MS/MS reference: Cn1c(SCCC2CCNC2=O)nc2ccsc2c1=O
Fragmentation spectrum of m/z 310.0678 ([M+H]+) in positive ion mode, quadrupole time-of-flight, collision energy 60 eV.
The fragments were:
MZ|Relative|Annotation
112.077|100|C6H10NO+
84.081|15|C5H10N+
69.071|14|C5H9+
165.011|4|C7H5N2OS+
